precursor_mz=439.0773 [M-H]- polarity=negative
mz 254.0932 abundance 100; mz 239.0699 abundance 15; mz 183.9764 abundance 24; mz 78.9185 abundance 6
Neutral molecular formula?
C21H21BrN4O2
The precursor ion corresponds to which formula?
C21H20BrN4O2-
Key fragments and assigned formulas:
254.0932 C14H12N3O2-, 239.0699 C13H9N3O2-, 183.9764 C7H7BrN-, 78.9185 Br-
Which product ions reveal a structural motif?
78.9185 = bromide
Molecular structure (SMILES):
Cc1cc(Br)ccc1NC(=O)CN(C)C(=O)c1cc(Cc2ccccc2)[nH]n1
Which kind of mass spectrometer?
Orbitrap ID-X
Which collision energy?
30% (normalized)
